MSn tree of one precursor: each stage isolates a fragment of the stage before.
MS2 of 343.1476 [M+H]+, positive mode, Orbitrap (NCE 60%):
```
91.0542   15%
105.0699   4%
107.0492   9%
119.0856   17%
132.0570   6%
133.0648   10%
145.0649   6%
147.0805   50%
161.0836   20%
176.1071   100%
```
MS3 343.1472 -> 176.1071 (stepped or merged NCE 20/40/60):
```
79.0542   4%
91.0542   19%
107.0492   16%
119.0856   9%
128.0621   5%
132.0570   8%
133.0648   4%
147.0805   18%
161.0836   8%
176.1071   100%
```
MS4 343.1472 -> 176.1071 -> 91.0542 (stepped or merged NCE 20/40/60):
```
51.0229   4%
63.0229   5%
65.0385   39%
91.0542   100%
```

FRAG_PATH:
C19H23N2O2S+ -(C8H9NOS)-> C11H14NO+ -(C4H7NO)-> C7H7+
- Give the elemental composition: C19H22N2O2S
- Candidate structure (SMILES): CSc1cccc(NC(=O)CN2CCc3ccc(O)cc3CC2)c1
